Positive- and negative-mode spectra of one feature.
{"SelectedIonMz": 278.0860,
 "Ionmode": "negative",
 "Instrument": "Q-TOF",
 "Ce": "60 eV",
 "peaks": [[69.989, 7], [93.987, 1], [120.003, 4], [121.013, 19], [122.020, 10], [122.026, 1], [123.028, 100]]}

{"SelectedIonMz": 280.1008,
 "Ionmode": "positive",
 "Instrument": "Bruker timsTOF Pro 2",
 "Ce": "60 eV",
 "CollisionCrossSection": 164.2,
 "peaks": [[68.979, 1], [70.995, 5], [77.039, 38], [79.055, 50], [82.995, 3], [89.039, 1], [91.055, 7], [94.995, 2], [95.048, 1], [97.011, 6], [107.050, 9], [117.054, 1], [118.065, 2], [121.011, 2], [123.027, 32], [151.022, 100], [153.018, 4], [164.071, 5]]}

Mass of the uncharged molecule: 279.0933 from 278.0860 as [M-H]-, 279.0935 from 280.1008 as [M+H]+.
What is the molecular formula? C14H17NO3S
Formula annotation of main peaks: from the [M+H]+ precursor, 151.022 C8H7OS+, 123.027 C7H7S+, 97.011 C5H5S+, 79.055 C6H7+, 77.039 C6H5+
Deduced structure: O=C(NC1CCCC1C(=O)O)c1cc2c(s1)CCC2
